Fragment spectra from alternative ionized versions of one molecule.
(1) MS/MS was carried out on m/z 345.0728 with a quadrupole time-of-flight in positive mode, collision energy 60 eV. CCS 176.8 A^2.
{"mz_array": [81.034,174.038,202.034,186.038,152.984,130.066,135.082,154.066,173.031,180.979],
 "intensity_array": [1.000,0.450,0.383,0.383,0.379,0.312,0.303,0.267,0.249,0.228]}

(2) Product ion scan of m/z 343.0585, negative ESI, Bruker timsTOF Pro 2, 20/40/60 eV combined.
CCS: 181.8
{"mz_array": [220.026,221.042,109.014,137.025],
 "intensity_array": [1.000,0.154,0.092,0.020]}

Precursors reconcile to 344.0655 from 345.0728 as [M+H]+; 344.0658 from 343.0585 as [M-H]-.
1. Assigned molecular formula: C17H16N2O2S2
2. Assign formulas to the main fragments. from the [M+H]+ precursor, 186.038 C11H8NS+; 174.038 C10H8NS+; 173.031 C10H7NS+; 152.984 C7H5S2+; 81.034 C5H5O+
3. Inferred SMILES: C1CSCc2sc(-n3cccc3)c(C(=O)NCc3ccco3)c21
